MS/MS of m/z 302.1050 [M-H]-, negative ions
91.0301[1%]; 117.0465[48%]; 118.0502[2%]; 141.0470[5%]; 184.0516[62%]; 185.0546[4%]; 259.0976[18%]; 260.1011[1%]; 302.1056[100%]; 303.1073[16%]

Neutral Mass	303.1120
Formula	C17H13N5O
Rdbe	14
Groups	amide, benzene ring, pyridine, imidazole
Smiles	O=C(Nc1ccc(-c2ncc[nH]2)cc1)c1ccc2nccn2c1
Instrument	Bruker timsTOF Pro 2
Collision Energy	stepped 20/40/60 eV
Ccs	176.1
